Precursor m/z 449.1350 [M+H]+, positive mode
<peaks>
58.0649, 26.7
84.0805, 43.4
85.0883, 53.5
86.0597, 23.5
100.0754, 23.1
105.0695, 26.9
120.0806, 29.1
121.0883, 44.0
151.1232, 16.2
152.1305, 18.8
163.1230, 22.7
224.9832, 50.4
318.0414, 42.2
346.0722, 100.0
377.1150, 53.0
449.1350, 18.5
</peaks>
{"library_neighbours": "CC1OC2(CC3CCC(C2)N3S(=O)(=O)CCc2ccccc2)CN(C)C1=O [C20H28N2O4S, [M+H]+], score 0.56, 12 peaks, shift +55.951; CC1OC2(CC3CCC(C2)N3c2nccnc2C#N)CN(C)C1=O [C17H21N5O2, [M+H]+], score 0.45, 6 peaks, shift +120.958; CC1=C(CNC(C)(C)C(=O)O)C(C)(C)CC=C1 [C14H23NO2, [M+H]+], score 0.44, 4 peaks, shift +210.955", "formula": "C19H23F3N2O5S", "smiles": "CC1OC2(CC3CCC(C2)N3S(=O)(=O)c2ccc(OC(F)(F)F)cc2)CN(C)C1=O", "instrument": "Orbitrap ID-X", "collision_energy": "45% (normalized)"}
